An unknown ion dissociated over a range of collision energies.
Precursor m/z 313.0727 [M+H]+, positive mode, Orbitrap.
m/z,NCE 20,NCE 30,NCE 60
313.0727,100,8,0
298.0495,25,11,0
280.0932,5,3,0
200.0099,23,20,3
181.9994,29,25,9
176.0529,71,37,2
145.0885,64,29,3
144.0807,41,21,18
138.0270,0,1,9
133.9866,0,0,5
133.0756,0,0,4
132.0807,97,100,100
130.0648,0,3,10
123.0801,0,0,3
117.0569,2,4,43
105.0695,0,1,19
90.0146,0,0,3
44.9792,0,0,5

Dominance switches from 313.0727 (C13H12F3N4S+) to 132.0807 (C9H10N+) across the collision energy range.
1. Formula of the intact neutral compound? C13H11F3N4S
2. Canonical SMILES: c1cc(C2=Nn3c(nnc3C(F)(F)F)SC2)c(C)cc1C
